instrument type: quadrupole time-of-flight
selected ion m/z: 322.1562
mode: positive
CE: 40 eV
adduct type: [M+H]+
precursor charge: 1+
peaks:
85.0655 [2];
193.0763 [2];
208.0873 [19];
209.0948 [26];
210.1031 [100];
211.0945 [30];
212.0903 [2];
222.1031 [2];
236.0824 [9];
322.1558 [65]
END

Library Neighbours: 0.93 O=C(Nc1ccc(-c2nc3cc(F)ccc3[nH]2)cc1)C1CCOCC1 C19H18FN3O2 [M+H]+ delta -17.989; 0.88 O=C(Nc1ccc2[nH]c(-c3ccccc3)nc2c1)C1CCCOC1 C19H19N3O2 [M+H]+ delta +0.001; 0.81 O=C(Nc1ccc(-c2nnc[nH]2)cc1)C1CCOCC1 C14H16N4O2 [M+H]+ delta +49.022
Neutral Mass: 321.1477
Formula: C19H19N3O2
Smiles: c1(-c2nc3cc(NC(=O)C4CCOCC4)ccc3[nH]2)ccccc1
